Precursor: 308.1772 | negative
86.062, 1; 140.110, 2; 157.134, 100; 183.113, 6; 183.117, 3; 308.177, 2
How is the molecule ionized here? [M-H]-
Formula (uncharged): C16H24FN3O2
What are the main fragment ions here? 183.113 C9H15N2O2-, 157.134 C8H17N2O-
Which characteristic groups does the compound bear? amide, urea, benzene ring, aryl fluoride
2D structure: CCCNC(=O)C(CCC)NC(=O)NCc1ccc(F)cc1
Instrument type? Bruker timsTOF Pro 2
Collision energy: 20 eV
CCS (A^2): 177.6
